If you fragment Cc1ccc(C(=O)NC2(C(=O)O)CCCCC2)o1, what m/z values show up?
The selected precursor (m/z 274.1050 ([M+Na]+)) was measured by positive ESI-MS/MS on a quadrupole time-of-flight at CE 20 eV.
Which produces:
**Moderate (5 to 30%)** 120.0789 [C6H11NNa+]
**Intense (over 30%)** 274.1060 [C13H17NNaO4+] 149.0215 [C6H6NaO3+] 148.0370 [C6H7NNaO2+]
CCS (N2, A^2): 168.2
